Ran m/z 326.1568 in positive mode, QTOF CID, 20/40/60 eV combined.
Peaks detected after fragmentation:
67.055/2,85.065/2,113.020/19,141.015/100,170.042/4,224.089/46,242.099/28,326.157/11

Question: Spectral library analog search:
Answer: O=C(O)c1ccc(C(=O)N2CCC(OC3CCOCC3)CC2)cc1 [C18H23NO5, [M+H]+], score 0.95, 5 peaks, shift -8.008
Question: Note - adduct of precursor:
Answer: [M+H]+
Question: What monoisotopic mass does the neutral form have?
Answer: 325.1489
Question: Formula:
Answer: C17H21F2NO3
Question: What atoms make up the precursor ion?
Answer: C17H22F2NO3+
Question: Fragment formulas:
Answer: 242.099 C12H14F2NO2+, 224.089 C12H12F2NO+, 141.015 C7H3F2O+
Question: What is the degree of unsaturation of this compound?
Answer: 7
Question: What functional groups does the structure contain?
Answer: amide; benzene ring; piperidine; aryl fluoride
Question: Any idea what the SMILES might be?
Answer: C1CC(OC2CCOCC2)CCN1C(=O)c1cccc(F)c1F
